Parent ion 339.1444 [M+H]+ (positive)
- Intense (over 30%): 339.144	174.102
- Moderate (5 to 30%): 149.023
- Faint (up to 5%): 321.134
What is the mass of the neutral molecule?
338.1379
Formula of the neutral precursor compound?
C18H18N4O3
Formula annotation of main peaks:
174.102 C10H12N3+; 149.023 C8H5O3+
2D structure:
CCn1c(CCNC(=O)c2ccc3c(c2)OCO3)nc2cccnc21
Exam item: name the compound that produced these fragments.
N-(2-{3-ETHYL-3H-IMIDAZO[4,5-B]PYRIDIN-2-YL}ETHYL)-2H-1,3-BENZODIOXOLE-5-CARBOXAMIDE
Which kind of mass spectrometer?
Orbitrap ID-X
Collision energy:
NCE 20%
